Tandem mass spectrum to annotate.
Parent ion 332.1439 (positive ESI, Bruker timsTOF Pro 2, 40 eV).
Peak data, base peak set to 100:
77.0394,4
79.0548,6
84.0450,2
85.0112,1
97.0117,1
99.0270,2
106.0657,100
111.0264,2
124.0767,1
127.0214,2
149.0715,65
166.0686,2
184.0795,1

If [M+H]+ is correct, the neutral compound is 332.1439 - 1.0073 = 331.1366 Da.
52 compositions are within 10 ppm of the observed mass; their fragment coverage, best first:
C10H21N9S2 +1.5 ppm, 100%
C17H21N3O2S +3.6 ppm, 100%
C12H22ClN7S +6.1 ppm, 100%
C17H21N3O2S and C10H21N9S2 explain the fragments about equally well. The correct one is C17H21N3O2S (+3.6 ppm, RDBE 9).
Assign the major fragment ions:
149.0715 C8H9N2O+, loss of C9H13NOS
106.0657 C7H8N+, loss of C10H14N2O2S
77.0394 C6H5+, loss of C11H17N3O2S
Substructure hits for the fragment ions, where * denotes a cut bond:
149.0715 *C(=O)NCc1cccc(C)n1
106.0657 *Cc1cccc(C)n1
These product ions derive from Cc1cccc(CNC(=O)N2CC(C)OC(c3ccsc3)C2)n1, molecular formula C17H21N3O2S.
